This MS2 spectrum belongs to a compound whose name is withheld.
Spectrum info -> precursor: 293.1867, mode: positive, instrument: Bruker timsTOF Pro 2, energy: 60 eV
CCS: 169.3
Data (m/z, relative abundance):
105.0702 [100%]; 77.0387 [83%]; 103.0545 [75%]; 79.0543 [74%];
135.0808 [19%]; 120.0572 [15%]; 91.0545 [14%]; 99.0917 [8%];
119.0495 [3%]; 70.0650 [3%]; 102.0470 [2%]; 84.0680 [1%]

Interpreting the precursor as [M+H]+ gives M = 293.1867 - 1.0073, i.e. 292.1794 Da.
Tolerance 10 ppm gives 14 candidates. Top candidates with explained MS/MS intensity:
C16H24N2O3 +2.5 ppm, 100%
C14H21FN6 -6.0 ppm, 90%
C10H25N6O2P +6.0 ppm, 22%
C9H21FN8O2 +7.8 ppm, 25%
C11H22F2N6O -9.9 ppm, 25%
C16H24N2O3 (+2.5 ppm, RDBE 6) gives the best fit to the product ions.
Candidate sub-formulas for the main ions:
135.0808 C9H11O+, loss of C7H14N2O2
120.0572 C8H8O+, loss of C8H17N2O2
119.0495 C8H7O+, loss of C8H18N2O2
105.0702 C8H9+, loss of C8H16N2O3
103.0545 C8H7+, loss of C8H18N2O3
99.0917 C5H11N2+, loss of C11H14O3
91.0545 C7H7+, loss of C9H18N2O3; benzyl/tropylium
79.0543 C6H7+, loss of C10H18N2O3
77.0387 C6H5+, loss of C10H20N2O3; phenyl
The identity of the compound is COc1ccccc1C(C)N1CCN(CCC(=O)O)CC1, formula C16H24N2O3.
